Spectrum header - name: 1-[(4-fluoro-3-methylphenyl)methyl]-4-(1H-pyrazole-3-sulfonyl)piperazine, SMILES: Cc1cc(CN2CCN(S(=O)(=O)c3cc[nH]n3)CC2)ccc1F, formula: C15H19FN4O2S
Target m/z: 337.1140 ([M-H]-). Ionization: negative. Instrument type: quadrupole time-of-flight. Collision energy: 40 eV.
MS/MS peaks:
129.984/100% (C3H2N2O2S-); 337.115/39% (C15H18FN4O2S-); 65.015/36%; 130.993/25% (C3H3N2O2S-); 67.030/6% (C3H3N2-); 82.017/5%
Ion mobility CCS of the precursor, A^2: 180.8
